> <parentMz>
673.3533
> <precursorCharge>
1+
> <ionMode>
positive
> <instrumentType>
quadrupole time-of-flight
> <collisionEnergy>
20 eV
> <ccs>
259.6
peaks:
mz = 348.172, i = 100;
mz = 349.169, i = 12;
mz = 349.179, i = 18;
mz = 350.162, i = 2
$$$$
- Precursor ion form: [2M+Na]+
- Elemental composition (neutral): C16H27N3O2S
- Major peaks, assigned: 348.172 C16H27N3NaO2S+
